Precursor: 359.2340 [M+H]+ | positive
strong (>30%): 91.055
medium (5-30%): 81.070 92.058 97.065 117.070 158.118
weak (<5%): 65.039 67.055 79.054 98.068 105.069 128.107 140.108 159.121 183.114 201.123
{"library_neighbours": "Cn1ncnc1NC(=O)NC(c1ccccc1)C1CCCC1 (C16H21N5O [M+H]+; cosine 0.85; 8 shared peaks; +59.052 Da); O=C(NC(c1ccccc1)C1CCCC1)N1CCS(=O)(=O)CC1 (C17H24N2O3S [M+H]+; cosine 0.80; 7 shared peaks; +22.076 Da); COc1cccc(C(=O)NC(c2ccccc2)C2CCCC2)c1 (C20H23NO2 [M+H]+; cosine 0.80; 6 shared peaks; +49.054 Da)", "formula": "C21H30N2O3", "precursor_ion": "C21H31N2O3+", "fragments": "158.118 C8H16NO2+; 97.065 C6H9O+; 91.055 C7H7+", "diagnostic_ions": "91.055 = benzyl/tropylium", "groups": "urea; benzene ring; morpholine", "name": "N-(2-cyclobutyl-1-phenylethyl)-1,9-dioxa-4-azaspiro[5.5]undecane-4-carboxamide", "smiles": "O=C(NC(CC1CCC1)c1ccccc1)N1CCOC2(CCOCC2)C1", "instrument": "Bruker timsTOF Pro 2", "collision_energy": "40 eV", "ccs": "191.9"}
